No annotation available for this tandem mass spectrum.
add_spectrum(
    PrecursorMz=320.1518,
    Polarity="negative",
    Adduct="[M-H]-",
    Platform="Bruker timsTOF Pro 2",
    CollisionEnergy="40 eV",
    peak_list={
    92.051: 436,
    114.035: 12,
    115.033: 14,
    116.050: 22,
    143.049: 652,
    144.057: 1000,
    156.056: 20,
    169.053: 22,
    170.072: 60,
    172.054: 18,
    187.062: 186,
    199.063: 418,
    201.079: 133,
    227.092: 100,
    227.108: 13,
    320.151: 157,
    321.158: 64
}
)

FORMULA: C18H19N5O
SMILES: CC(CNC(=O)c1cccc(-c2ncn[nH]2)c1)Nc1ccccc1
